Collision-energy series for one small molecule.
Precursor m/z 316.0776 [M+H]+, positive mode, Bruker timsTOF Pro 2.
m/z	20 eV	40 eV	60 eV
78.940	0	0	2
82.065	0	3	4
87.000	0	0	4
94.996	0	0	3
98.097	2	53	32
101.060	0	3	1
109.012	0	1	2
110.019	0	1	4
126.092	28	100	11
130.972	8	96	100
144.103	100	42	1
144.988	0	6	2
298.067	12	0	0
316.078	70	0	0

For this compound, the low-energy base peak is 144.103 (C7H14NO2+) and the high-energy base peak is 130.972 (C5H4ClS+).
Question: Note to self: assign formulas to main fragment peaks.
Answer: 298.067 C14H17ClNO2S+; 144.103 C7H14NO2+; 130.972 C5H4ClS+; 126.092 C7H12NO+; 98.097 C6H12N+
Question: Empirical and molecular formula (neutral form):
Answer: C14H18ClNO3S
Question: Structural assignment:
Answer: CC1C(C(=O)O)CCCN1C(=O)CCc1cc(Cl)cs1
